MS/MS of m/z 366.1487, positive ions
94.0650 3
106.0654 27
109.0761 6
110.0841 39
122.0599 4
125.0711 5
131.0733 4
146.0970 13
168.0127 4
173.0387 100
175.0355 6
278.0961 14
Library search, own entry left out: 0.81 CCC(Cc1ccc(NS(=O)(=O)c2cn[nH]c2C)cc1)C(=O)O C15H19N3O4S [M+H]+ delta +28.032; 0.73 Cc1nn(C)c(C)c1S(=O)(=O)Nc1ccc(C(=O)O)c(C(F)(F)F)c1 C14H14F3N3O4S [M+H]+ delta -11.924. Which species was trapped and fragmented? [M+H]+. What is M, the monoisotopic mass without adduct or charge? 365.1409. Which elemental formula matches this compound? C17H23N3O4S. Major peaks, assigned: 278.0961 C13H16N3O2S+, 146.0970 C10H12N+, 110.0841 C6H10N2+, 109.0761 C6H9N2+, 106.0654 C7H8N+. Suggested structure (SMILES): CCC(Cc1ccc(NS(=O)(=O)c2c(C)nn(C)c2C)cc1)C(=O)O. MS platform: Bruker timsTOF Pro 2. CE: 40 eV. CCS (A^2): 174.6.
